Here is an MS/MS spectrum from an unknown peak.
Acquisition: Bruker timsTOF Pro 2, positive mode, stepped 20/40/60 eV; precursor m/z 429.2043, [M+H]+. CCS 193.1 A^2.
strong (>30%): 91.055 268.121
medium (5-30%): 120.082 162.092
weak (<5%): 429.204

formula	C24H24N6O2
groups	amide; benzene ring; pyrimidine
smiles	CC(=O)Nc1cccc(C(C)N(Cc2ccccc2)C(=O)c2nc3nccc(C)n3n2)c1
